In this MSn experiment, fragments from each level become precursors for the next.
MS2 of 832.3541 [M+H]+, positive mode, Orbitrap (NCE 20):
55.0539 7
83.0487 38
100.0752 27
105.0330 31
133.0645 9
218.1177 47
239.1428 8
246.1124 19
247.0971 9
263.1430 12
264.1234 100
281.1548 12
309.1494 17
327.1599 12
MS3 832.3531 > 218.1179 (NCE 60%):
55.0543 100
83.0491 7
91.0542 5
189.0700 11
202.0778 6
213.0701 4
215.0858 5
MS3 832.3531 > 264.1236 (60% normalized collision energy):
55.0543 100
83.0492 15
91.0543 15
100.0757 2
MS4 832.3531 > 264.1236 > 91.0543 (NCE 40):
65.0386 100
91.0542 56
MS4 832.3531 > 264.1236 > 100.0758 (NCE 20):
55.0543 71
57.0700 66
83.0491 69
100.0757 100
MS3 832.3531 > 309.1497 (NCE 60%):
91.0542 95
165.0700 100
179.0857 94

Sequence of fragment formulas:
C45H54NO14+ -(C32H38O12)-> C13H16NO2+
C45H54NO14+ -(C31H36O10)-> C14H18NO4+ -(C7H11NO4)-> C7H7+
C45H54NO14+ -(C31H36O10)-> C14H18NO4+ -(C9H8O3)-> C5H10NO+
C45H54NO14+ -(C25H33NO11)-> C20H21O3+
FORMULA: C45H53NO14
NAME: Cephalomannine
SMILES: CC=C(C)C(=O)NC(c1ccccc1)C(O)C(=O)OC1CC2(O)C(OC(=O)c3ccccc3)C3C4(OC(C)=O)COC4CC(O)C3(C)C(=O)C(OC(C)=O)C(=C1C)C2(C)C
